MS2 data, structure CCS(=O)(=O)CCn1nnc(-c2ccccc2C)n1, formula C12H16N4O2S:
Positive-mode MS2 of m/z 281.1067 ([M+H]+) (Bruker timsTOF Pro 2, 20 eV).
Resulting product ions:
INTENSE (> 30 %): m/z 121.033, 281.108
MODERATE (5–30 %): m/z 136.044, 159.093, 187.099, 253.101
FAINT (≤ 5 %): m/z 93.001, 161.083
Collision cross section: 161.7
